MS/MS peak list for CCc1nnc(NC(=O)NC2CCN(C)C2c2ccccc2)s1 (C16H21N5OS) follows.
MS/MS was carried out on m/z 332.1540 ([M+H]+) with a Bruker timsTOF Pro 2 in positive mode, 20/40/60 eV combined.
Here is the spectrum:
m/z	rel_int
113.0174	0.040
117.0701	0.042
128.0540	0.095
129.0700	0.086
130.0437	0.134
146.0966	0.041
156.0231	0.149
158.0968	0.040
160.1124	0.143
177.1394	0.142
203.1186	1.000
332.1550	0.142
